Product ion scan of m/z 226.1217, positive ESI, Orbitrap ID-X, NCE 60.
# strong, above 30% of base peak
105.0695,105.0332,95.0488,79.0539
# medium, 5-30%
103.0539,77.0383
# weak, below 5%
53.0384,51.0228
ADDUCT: [M+H]+
NEUTRAL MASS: 225.1154
PRECURSOR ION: C15H16NO+
FRAGMENTS: 105.0695 C8H9+; 105.0332 C7H5O+; 79.0539 C6H7+
FORMULA: C15H15NO
RDBE: 9
CLASS: Benzene and substituted derivatives
GROUPS: amide; benzene ring
SMILES: O=C(NCCc1ccccc1)c1ccccc1
NAME: N-phenethylbenzamide
